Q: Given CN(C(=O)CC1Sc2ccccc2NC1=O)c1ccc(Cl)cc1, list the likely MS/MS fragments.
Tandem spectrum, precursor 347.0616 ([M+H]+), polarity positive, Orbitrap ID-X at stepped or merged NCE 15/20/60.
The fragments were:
strong: [206.0269	164.0164	136.0215]
medium: [188.0165]
weak: [150.0372	142.0416	347.0612	178.0321]
